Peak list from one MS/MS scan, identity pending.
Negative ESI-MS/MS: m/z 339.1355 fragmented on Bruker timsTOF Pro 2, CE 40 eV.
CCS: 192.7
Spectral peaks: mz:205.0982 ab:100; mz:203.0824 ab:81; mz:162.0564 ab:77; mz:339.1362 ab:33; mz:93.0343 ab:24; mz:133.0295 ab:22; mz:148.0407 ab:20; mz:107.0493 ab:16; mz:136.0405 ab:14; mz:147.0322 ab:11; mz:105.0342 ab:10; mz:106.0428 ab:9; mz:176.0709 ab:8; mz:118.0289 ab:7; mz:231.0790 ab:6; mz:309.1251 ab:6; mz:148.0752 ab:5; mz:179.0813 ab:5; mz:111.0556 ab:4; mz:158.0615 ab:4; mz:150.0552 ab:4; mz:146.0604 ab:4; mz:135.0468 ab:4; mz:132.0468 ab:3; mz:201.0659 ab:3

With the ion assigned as [M-H]-, the free molecule has mass 339.1355 + 1.0073 = 340.1428.
Considering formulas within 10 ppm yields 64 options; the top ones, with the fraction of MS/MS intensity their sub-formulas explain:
C12H20N8O2S -0.6 ppm, 100%
C19H20N2O4 +1.4 ppm, 99%
C16H21FN2O5 -2.0 ppm, 100%
Equal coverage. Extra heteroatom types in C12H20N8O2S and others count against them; C19H20N2O4 stands (+1.4 ppm, RDBE 11).
Going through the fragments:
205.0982 C11H13N2O2-, loss of C8H6O2
203.0824 C11H11N2O2-, loss of C8H8O2
162.0564 C9H8NO2-, loss of C10H11NO2
133.0295 C8H5O2-, loss of C11H14N2O2
93.0343 C6H5O-, loss of C13H14N2O3
Parts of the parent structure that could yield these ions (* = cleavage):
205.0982 *N1CCN(C(=O)c2cccc(O)c2)CC1
203.0824 *N1CCN(C(=O)c2cccc(O)c2)CC1
133.0295 *C(=O)C1CC1c1ccco1
93.0343 *c1cccc(O)c1
Identified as O=C(c1cccc(O)c1)N1CCN(C(=O)C2CC2c2ccco2)CC1 (molecular formula C19H20N2O4).
